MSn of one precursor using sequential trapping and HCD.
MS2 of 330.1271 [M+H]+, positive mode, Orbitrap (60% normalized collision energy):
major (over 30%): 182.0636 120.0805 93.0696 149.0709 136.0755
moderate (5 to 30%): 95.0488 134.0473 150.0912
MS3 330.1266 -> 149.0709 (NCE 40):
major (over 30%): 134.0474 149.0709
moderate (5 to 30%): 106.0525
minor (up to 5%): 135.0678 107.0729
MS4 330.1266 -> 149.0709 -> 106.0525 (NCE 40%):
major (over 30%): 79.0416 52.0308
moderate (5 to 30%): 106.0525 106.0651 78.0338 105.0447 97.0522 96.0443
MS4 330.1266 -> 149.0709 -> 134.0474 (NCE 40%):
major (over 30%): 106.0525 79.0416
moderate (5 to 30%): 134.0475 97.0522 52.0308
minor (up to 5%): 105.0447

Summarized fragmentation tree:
C17H20N3O2S+ -(C9H11NOS)-> C8H9N2O+ -(C2H3O)-> C6H6N2+
C17H20N3O2S+ -(C9H11NOS)-> C8H9N2O+ -(CH3)-> C7H6N2O+
Q: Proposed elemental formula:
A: C17H19N3O2S
Q: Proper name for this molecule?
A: Ufiprazole
Q: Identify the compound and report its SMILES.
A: c1nc(CSc2nc3ccc(OC)cc3[nH]2)c(C)c(OC)c1C
